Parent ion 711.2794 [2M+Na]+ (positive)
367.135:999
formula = C18H18F2N4O
rdbe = 11
instrument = Bruker timsTOF Pro 2
collision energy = 20/40/60 eV combined
ccs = 263.6
